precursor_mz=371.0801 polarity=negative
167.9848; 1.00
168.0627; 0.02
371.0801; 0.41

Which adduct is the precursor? [M-H]-
What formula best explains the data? C15H15F3N4O2S
Which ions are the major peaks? 167.9848 C3HF3N3S-
Rings/DBs: 9
Identify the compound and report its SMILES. C(F)(F)(F)c1nnc(NC(=O)NC(c2ccc(OC)cc2)C2CC2)s1
Instrument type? Bruker timsTOF Pro 2
Energy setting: 20 eV
Collision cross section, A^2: 189.2
